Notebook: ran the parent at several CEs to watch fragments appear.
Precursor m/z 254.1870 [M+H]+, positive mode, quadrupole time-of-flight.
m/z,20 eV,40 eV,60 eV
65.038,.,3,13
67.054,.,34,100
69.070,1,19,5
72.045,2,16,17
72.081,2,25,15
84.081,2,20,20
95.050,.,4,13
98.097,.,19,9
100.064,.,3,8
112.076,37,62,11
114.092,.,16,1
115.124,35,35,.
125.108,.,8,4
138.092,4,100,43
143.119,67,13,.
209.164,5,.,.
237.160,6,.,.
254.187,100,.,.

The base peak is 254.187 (C13H24N3O2+) when the collision energy is low and 67.054 (C5H7+) when it is high.
Fragments	143.119 C7H15N2O+, 138.092 C8H12NO+, 115.124 C6H15N2+, 114.092 C6H12NO+, 112.076 C6H10NO+, 98.097 C6H12N+, 95.050 C6H7O+, 84.081 C5H10N+
Formula	C13H23N3O2
Smiles	CC(C)C1C(=O)NCCN1C(=O)C1CCC(N)C1
